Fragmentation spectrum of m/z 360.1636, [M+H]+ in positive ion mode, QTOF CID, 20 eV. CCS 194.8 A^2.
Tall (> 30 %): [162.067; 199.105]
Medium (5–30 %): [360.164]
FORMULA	C18H19F2N5O
PRECURSOR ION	C18H20F2N5O+
FRAGMENTS	199.105 C10H13F2N2+; 162.067 C8H8N3O+
GROUPS	aniline nitrogen, urea, benzene ring, piperazine, pyrimidine, aryl fluoride
SMILES	O=C(Nc1cnc(C2CC2)nc1)N1CCN(c2cc(F)ccc2F)CC1
